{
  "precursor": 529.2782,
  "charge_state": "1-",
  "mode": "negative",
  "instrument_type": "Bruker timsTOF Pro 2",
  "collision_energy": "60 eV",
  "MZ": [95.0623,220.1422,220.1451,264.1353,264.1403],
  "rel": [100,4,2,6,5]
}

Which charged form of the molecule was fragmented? [2M-H]-
Deduce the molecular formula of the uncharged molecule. C13H19N3O3
Major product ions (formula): 264.1353 C13H18N3O3-, 95.0623 C5H7N2-
In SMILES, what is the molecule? Cc1cc(C)n(CCCNC(=O)C2CC2C(=O)O)n1
